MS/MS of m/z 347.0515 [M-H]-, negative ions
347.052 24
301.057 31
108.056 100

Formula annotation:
C15H17BrN4O
Precursor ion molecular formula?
C15H16BrN4O-
Write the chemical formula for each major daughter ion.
108.056 C5H6N3-
Structure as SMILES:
c1c(C)cc(C(=O)NCCn2cnnc2C2CC2)cc1Br
Instrument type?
Bruker timsTOF Pro 2
Energy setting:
20 eV
Collision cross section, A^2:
180.0
